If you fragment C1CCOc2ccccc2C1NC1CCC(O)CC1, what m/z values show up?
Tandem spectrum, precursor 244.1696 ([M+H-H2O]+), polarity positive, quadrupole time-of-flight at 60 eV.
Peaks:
77.040 (19)[C6H5+]  91.055 (21)[C7H7+]  107.051 (100)[C7H7O+]
